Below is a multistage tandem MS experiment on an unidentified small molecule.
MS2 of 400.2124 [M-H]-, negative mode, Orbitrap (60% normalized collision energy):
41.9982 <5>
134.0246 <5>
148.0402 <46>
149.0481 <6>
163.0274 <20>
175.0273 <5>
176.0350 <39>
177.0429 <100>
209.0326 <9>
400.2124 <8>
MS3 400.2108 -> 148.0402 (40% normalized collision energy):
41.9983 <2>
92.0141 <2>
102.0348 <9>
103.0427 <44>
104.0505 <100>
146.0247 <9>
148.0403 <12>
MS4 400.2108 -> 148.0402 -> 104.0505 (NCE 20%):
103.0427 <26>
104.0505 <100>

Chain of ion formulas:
C23H30NO5- -(C15H24O3)-> C8H6NO2- -(CO2)-> C7H6N-
What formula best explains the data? C23H31NO5. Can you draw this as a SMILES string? C12CCC(C)C3(Cc4c(O)cc5c(c4O3)CNC5=O)C1(C)CC(O)C(O)C2(C)C. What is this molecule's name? Chartarlactam J.
